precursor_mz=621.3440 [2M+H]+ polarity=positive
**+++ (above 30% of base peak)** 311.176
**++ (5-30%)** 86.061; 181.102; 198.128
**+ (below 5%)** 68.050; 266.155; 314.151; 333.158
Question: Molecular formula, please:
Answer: C19H22N2O2
Question: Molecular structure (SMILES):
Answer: Cc1cccc(-c2cccc(CNC(=O)C3CC(O)CN3)c2)c1
Question: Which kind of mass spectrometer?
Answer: Bruker timsTOF Pro 2
Question: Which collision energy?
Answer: 20/40/60 eV combined
Question: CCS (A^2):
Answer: 234.7
